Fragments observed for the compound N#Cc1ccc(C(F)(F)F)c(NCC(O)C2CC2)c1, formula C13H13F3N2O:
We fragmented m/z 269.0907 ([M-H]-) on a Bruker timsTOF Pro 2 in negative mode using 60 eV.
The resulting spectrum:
mz	88.0188	110.0042	112.0190	130.0100	139.0306	150.0163	159.0362	170.0217
I(rel)	0.12	0.17	0.16	0.66	1.00	0.75	0.78	0.18
assignment	-	-	C8H2N-	C8HFN-	C9H3N2-	C8H2F2N-	C9H4FN2-	C8H3F3N-
